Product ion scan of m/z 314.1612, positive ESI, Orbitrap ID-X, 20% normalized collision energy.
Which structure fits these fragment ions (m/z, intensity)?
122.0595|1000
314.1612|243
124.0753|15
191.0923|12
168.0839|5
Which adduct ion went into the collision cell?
[M+H]+
Monoisotopic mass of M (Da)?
313.1539
Predicted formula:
C16H19N5O2
Write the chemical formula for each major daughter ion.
122.0595 C7H8NO+
SMILES:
COc1ccc(CN2CCC(NC(=O)c3cnccn3)C2)cn1
What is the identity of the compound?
N-{1-[(6-METHOXYPYRIDIN-3-YL)METHYL]PYRROLIDIN-3-YL}PYRAZINE-2-CARBOXAMIDE
